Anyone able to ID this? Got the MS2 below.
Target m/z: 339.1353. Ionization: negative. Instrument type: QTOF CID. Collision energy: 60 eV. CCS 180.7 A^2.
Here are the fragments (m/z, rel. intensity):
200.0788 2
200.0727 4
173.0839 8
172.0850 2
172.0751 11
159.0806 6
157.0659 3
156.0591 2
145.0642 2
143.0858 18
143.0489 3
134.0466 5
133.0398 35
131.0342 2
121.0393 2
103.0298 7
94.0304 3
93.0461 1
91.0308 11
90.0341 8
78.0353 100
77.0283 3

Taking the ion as [M-H]-, the neutral mass is 339.1353 + 1.0073 = 340.1426 Da.
Formula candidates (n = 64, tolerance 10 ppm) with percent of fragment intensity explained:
C19H20N2O4 +0.8 ppm, 100%
C12H20N8O2S -1.2 ppm, 100%
C16H21FN2O5 -2.6 ppm, 100%
C14H21ClN6O2 +3.3 ppm, 100%
Rather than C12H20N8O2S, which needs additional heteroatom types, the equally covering C19H20N2O4 is selected (+0.8 ppm, RDBE 11).
Diagnostic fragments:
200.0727 C12H10NO2-, loss of C7H9NO2
172.0751 C11H10NO-, loss of C8H9NO3
159.0806 C11H11O-, loss of C8H8N2O3
143.0858 C11H11-, loss of C8H8N2O4
133.0398 C7H5N2O-, loss of C12H14O3
103.0298 C6H3N2-, loss of C13H16O4
91.0308 C5H3N2-, loss of C14H16O4
90.0341 C6H4N-, loss of C13H15NO4
78.0353 C5H4N-, loss of C14H15NO4
Structural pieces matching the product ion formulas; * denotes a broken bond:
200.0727 *Oc1ccc2c(c1)CCCC2CNC(*)=O
172.0751 *NCC1CCCc2cc(O*)ccc21
159.0806 *C1CCCc2cc(OC)ccc21
143.0858 *CC1CCCc2cc(*)ccc21
The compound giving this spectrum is 6-{[(6-methoxy-1,2,3,4-tetrahydronaphthalen-1-yl)methyl]carbamoyl}pyridine-2-carboxylic acid, C19H20N2O4, SMILES COc1ccc2c(c1)CCCC2CNC(=O)c1cccc(C(=O)O)n1.
Similar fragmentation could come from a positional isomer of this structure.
